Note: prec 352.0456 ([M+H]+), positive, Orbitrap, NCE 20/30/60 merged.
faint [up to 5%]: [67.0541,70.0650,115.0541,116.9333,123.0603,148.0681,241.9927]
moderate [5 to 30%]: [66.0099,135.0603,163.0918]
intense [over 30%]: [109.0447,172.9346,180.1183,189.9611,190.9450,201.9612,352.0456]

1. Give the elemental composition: C15H15BrFN3O
2. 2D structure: O=C(c1[nH]ncc1Br)N1CCCC1Cc1cccc(F)c1
